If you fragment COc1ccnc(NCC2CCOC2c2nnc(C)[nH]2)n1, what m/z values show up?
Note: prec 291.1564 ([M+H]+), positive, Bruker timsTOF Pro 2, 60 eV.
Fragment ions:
(69.0448 18%) "C3H5N2+"
(78.0339 7%) "C5H4N+"
(79.0289 4%) "C4H3N2+"
(81.0448 11%) "C4H5N2+"
(82.0287 11%)
(83.0485 5%) "C5H7O+"
(96.0563 7%) "C4H6N3+"
(97.0637 5%)
(109.0400 100%) "C5H5N2O+"
(134.0718 4%) "C7H8N3+"
(136.0869 12%) "C7H10N3+"
(138.0667 24%) "C6H8N3O+"
CCS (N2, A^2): 164.1
